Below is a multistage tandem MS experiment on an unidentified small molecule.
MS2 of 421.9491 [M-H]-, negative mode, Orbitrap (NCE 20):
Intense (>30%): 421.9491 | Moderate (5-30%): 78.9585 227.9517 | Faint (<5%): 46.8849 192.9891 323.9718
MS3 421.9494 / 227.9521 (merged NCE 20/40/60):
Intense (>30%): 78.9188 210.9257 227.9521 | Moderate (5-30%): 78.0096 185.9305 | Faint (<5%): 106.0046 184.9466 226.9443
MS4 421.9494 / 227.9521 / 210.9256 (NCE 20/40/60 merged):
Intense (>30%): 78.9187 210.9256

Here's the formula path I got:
C10H10BrN5O7P-, minus C5H7O6P gives C5H3BrN5O-, minus H3N gives C5BrN4O-
Deduce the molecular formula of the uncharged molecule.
C10H11BrN5O7P
Which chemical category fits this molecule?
Purine nucleotides / Cyclic purine nucleotides
Proposed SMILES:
OC1C2OP(=O)(O)OCC2OC1n1c(Br)nc2c(=O)nc(N)[nH]c21
